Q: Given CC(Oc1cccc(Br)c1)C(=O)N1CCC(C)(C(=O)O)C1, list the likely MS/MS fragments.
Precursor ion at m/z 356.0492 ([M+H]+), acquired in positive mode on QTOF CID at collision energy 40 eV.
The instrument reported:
84.081 55 C5H10N+, 101.047 30 C4H7NO2+, 110.096 24 C7H12N+, 112.076 23 C6H10NO+, 120.057 100 C8H8O+, 128.071 24 C6H10NO2+, 129.078 37 C6H11NO2+, 130.086 23 C6H12NO2+, 140.107 39 C8H14NO+, 156.102 99 C8H14NO2+, 185.105 22 C9H15NO3+, 198.975 53 C8H8BrO+
